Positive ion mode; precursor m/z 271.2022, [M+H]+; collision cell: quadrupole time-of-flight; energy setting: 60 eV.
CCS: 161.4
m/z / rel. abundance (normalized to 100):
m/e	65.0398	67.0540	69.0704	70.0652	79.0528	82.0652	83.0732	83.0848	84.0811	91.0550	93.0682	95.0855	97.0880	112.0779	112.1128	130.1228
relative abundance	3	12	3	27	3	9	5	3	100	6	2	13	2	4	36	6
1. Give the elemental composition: C14H26N2O3
2. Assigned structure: CC(C)(C)C(=O)NCC(=O)N1CCCCC1CCO
